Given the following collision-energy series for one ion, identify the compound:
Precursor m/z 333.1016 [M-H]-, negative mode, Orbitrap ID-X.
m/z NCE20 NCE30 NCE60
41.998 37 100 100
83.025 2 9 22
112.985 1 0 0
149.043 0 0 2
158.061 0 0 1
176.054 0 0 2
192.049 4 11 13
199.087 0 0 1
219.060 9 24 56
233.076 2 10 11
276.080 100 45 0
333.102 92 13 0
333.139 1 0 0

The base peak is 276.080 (C13H14N3O2S-) when the collision energy is low and 41.998 (CNO-) when it is high.
{"formula": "C15H18N4O3S", "smiles": "CNC(=O)NC(=O)Cn1cnc2sc3c(c2c1=O)CCCCC3"}
